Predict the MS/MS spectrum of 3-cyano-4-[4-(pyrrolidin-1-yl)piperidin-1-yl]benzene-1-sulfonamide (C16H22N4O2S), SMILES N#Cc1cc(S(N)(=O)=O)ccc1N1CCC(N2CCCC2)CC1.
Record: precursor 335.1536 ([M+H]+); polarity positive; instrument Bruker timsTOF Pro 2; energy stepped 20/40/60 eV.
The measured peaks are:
mz,intensity,formula
335.1544,100,C16H23N4O2S+
266.0775,4,
264.0803,41,C12H14N3O2S+
247.0539,4,C12H11N2O2S+
236.0495,5,C10H10N3O2S+
210.0333,7,C8H8N3O2S+
208.0184,6,C8H6N3O2S+
184.1002,11,C12H12N2+
183.0921,7,C12H11N2+
182.0847,2,C12H10N2+
169.0764,4,C11H9N2+
167.0736,9,C12H9N+
155.0615,2,C10H7N2+
145.0406,4,
130.0531,4,C8H6N2+
129.0456,2,C8H5N2+
Collision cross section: 179.1
